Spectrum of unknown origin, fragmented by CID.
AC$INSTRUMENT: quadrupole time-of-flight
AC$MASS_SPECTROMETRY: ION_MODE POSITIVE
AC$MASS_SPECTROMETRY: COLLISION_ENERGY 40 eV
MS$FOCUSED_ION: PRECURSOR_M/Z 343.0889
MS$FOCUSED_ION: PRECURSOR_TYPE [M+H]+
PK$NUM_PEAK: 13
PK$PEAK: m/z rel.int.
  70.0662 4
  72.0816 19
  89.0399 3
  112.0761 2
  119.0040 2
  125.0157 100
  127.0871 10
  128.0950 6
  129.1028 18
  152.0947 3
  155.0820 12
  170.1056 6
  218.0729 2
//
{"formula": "C15H19ClN2O3S", "smiles": "O=C(CS(=O)Cc1ccccc1Cl)NCC(=O)N1CCCC1"}
